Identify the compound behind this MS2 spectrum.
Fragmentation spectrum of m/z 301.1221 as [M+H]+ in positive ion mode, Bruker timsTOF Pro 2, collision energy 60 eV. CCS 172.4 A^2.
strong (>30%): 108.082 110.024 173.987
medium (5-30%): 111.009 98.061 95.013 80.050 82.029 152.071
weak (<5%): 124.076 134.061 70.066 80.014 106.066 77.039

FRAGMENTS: 173.987 C5H4NO4S+; 110.024 C5H4NO2+; 108.082 C7H10N+
FORMULA: C13H20N2O4S
SMILES: CC(C)(C)NS(=O)(=O)c1ccc(C(=O)N2CCCC2)o1
